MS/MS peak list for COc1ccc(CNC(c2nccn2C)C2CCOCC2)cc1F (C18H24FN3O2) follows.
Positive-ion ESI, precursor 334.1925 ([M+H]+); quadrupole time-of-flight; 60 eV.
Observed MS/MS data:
77.039 (107) (C6H5+), 83.061 (454) (C4H7N2+), 95.061 (296) (C5H7N2+),
96.037 (56) (C6H5F+), 96.068 (279) (C5H8N2+), 105.034 (96) (C7H5O+),
120.069 (102) (C7H8N2+), 121.076 (64) (C7H9N2+), 133.077 (429) (C8H9N2+),
134.084 (362) (C8H10N2+), 139.056 (793) (C8H8FO+), 146.084 (64),
147.092 (458) (C9H11N2+), 149.108 (1000), 159.092 (61),
161.108 (69)
